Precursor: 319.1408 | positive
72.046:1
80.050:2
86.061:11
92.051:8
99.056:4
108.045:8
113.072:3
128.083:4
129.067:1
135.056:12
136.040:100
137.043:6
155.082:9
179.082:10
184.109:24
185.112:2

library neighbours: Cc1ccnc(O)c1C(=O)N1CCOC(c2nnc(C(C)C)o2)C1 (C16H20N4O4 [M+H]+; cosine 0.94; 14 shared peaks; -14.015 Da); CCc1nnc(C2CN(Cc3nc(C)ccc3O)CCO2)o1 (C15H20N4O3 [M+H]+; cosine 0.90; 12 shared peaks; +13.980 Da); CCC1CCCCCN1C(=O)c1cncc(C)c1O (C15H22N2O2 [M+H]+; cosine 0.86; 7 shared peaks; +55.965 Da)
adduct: [M+H]+
formula: C15H18N4O4
groups: amide; pyridine; morpholine
name: 3-[2-(5-ethyl-1,3,4-oxadiazol-2-yl)morpholine-4-carbonyl]-5-methylpyridin-4-ol
smiles: CCc1nnc(C2CN(C(=O)c3cncc(C)c3O)CCO2)o1
instrument: Bruker timsTOF Pro 2
collision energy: 40 eV
ccs: 174.7
